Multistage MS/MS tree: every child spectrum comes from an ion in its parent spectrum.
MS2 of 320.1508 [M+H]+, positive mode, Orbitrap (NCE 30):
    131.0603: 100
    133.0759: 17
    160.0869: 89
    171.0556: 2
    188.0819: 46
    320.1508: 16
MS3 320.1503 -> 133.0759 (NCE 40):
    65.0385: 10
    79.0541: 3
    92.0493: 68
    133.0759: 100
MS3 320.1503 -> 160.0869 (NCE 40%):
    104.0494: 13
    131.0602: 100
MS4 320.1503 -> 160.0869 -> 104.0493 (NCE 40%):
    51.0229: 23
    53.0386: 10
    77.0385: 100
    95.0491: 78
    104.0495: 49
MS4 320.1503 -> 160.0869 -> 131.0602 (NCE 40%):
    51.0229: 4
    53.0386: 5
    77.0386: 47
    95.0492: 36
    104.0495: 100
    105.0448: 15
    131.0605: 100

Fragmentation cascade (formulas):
C18H18N5O+ -(C10H9N3O)-> C8H9N2+
C18H18N5O+ -(C9H8N2O)-> C9H10N3+ -(C2H4N2)-> C7H6N+
C18H18N5O+ -(C9H8N2O)-> C9H10N3+ -(CH3N)-> C8H7N2+
Deduce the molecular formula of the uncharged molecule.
C18H17N5O
Structure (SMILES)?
Cc1nc2ccccc2n1Cc1nc2ccccc2n1CC(N)=O
